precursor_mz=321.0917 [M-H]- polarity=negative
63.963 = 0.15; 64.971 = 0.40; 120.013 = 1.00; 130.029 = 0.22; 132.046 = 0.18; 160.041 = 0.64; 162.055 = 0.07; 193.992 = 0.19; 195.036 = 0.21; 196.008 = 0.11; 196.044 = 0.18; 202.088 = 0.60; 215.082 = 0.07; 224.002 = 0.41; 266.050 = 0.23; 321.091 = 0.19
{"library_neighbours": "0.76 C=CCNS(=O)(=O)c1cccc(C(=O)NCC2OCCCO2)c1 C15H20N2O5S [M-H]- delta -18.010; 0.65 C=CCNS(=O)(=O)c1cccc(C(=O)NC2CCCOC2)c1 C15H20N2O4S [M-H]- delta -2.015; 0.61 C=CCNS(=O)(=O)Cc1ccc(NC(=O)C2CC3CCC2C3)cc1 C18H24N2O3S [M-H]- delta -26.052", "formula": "C15H18N2O4S", "fragments": "266.050 C12H12NO4S-, 202.088 C12H12NO2-, 195.036 C9H9NO2S-, 120.013 C3H6NO2S-, 64.971 HO2S-", "smiles": "C=CCNS(=O)(=O)c1cccc(C(=O)N2C3COCC2C3)c1", "instrument": "Bruker timsTOF Pro 2", "collision_energy": "40 eV", "ccs": "174.1"}
